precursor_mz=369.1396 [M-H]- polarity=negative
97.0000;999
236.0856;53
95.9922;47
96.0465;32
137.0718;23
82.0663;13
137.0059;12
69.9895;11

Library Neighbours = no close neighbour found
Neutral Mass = 370.1463
Candidate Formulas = C14H25F2N2O5P (-0.1 ppm), C14H25F3N4S2 (-1.1 ppm), C19H22N4O2S (+1.4 ppm), C18H27ClN2O2S (-3.5 ppm), C15H25ClF6O (-7.9 ppm); 91 CHNOPSFCl formulas within 10 ppm
Formula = C19H22N4O2S
Groups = amide; lactam; tertiary amine; benzene ring; piperazine; thiazole
Smiles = O=C(NCc1nc(CN2CCN3C(=O)CCC3C2)cs1)c1ccccc1
Instrument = Bruker timsTOF Pro 2
Collision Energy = 60 eV
Ccs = 201.6
